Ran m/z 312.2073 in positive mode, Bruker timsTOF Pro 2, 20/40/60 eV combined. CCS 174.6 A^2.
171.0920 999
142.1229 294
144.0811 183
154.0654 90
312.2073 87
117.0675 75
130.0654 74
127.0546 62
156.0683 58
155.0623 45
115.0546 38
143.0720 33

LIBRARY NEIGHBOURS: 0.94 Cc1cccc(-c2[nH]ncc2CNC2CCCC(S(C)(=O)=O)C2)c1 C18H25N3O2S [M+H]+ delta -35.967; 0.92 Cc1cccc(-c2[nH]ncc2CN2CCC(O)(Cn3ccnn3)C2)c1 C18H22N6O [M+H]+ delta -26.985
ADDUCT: [M+H]+
CANDIDATE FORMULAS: C19H25N3O (+0.8 ppm), C14H25F4N3 (+5.0 ppm), C13H30ClN3O3 (+7.9 ppm); 16 CHNOPSFCl formulas within 10 ppm
FORMULA: C19H25N3O
FRAGMENTS: 171.0920 C11H11N2+, 156.0683 C10H8N2+, 155.0623 C10H7N2+, 154.0654 C11H8N+, 142.1229 C8H16NO+
SMILES: Cc1cccc(-c2[nH]ncc2CN2CCC3(CCCOC3)C2)c1
